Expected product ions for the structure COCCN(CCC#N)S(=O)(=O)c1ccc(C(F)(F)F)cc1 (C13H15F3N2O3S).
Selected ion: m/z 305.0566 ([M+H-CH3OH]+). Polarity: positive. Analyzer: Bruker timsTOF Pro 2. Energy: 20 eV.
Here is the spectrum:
over 30% at m/z 145.026, 173.033, 208.989, 305.057.
5 to 30% at m/z 210.985.
up to 5% at m/z 163.037, 264.029.
CCS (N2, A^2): 159.3
